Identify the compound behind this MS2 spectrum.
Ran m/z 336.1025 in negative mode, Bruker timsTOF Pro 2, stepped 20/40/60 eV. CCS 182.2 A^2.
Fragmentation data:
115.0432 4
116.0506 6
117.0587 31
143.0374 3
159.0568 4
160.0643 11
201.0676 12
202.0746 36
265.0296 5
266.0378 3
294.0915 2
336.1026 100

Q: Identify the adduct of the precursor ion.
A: [M-H]-
Q: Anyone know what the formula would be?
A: C15H19N3O4S
Q: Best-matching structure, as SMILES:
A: O=C1CC(c2ccc(NS(=O)(=O)N3CCCC3)cc2)CC(=O)N1
